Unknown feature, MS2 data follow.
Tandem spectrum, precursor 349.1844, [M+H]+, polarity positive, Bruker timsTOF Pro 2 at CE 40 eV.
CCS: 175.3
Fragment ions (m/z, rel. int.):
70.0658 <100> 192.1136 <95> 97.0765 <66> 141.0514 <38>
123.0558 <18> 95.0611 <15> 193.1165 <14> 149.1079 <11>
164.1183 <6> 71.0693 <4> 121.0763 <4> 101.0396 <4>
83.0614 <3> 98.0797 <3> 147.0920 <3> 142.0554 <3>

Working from [M+H]+: M = 349.1844 - 1.0073 = 348.1771 Da.
Formula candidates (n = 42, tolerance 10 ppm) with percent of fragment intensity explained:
C15H23F3N4O2 -0.5 ppm, 64%
C18H22F2N4O +2.7 ppm, 63%
C10H21FN10O3 -3.1 ppm, 57%
C11H25N8O3P -4.6 ppm, 60%
C15H26F2N4OS -6.9 ppm, 63%
Equal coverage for C18H22F2N4O and C15H23F3N4O2 in the MS/MS; the formula we report is C18H22F2N4O (+2.7 ppm, RDBE 9).
Interpretation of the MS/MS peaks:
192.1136 C10H14N3O+, loss of C8H9F2N
164.1183 C9H14N3+, loss of C9H9F2NO
141.0514 C8H7F2+, loss of C10H16N4O
123.0558 C6H7N2O+, loss of C12H16F2N2
121.0763 C7H9N2+, loss of C11H14F2N2O
97.0765 C5H9N2+, loss of C13H14F2N2O
70.0658 C4H8N+, loss of C14H15F2N3O; pyrrolinium (proline/pyrrolidine immonium)
Q: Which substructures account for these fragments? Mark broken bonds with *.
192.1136 *C(=O)N1CCCC1Cc1ccnn1C
164.1183 *N1CCCC1Cc1ccnn1C
141.0514 *C(C)c1cccc(F)c1F
123.0558 *CC1CCCN1C(=O)N*
These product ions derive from CC(NC(=O)N1CCCC1Cc1ccnn1C)c1cccc(F)c1F, molecular formula C18H22F2N4O.
Isomeric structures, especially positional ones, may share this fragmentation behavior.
